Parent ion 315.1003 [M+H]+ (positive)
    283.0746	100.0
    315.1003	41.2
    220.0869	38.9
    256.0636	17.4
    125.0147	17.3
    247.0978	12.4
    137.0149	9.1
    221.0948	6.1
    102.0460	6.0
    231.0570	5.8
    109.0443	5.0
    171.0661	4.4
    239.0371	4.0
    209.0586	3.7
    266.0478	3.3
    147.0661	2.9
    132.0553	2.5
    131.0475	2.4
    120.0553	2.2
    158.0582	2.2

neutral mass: 314.0934
candidate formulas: C11H20FO7P (-0.1 ppm), C16H15ClN4O (-1.3 ppm), C14H19FN2OS2 (+2.4 ppm), C19H16F2S (-3.4 ppm); 31 CHNOPSFCl formulas within 5 ppm
formula: C16H15ClN4O
fragments: 283.0746 C15H12ClN4+, 266.0478 C15H9ClN3+, 247.0978 C15H11N4+, 171.0661 C9H7N4+, 137.0149 C8H6Cl+, 125.0147 C7H6Cl+, 102.0460 C8H6+
diagnostic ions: 125.0147 = chlorobenzyl
name: N-[2-(2-Chlorophenyl)-2-methoxyethyl]pyrido[2,3-d]pyrimidin-4-amine
smiles: c12ncccc1c(NCC(OC)c1ccccc1Cl)ncn2
instrument: Orbitrap ID-X
collision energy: NCE 20/30/60 merged
